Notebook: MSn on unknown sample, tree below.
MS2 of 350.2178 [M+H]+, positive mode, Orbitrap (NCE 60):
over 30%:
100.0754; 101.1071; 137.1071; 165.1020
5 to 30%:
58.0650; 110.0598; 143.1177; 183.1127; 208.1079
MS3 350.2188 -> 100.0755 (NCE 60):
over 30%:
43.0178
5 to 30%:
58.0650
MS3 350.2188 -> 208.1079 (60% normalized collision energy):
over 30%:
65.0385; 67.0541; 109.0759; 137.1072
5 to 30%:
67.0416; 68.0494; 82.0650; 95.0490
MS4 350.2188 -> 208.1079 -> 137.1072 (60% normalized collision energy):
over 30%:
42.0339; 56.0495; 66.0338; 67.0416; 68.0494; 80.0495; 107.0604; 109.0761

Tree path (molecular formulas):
C17H28N5O3+ -(C12H18N4O2)-> C5H10NO+
C17H28N5O3+ -(C7H14N2O)-> C10H14N3O2+ -(C2HNO2)-> C8H13N2+
What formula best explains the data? C17H27N5O3. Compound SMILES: CCc1n[nH]c(=O)c(CNC(=O)N2CCCN(C(C)=O)CC2)c1CC.
